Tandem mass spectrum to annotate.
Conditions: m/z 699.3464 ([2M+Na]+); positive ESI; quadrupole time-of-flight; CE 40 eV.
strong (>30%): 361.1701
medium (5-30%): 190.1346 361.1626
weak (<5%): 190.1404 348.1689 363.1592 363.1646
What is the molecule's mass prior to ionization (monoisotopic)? 338.1776. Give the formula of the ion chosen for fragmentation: C32H52N8NaO4S2+. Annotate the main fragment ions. 190.1346 C11H16N3+. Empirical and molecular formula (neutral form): C16H26N4O2S. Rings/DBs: 6. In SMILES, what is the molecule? Cc1cnc(N2CCCC(S(=O)(=O)NC3CCCC3)C2)nc1C.
